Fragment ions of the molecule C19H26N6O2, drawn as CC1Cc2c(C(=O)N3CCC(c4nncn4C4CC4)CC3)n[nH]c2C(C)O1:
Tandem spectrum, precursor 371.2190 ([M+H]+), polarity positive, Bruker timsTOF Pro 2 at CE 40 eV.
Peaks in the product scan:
mz,INTENSITY,label
82.065,2,C5H8N+
135.056,9,C7H7N2O+
151.099,3,C7H11N4+
179.082,26,C9H11N2O2+
191.129,3,C10H15N4+
193.146,100,C10H17N4+
219.123,3,C11H15N4O+
CCS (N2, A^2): 193.0
